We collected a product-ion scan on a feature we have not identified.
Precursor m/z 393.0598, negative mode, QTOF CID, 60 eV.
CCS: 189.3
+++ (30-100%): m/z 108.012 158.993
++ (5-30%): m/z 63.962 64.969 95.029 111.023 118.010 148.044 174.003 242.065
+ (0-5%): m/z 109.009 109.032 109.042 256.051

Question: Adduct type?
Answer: [M-H]-
Question: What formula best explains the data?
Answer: C14H19FN2O6S2
Question: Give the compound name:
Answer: 3-{[3-(dimethylsulfamoyl)piperidin-1-yl]sulfonyl}-5-fluorobenzoic acid
Question: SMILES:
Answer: OC(=O)c1cc(F)cc(S(=O)(=O)N2CCCC(S(=O)(=O)N(C)C)C2)c1
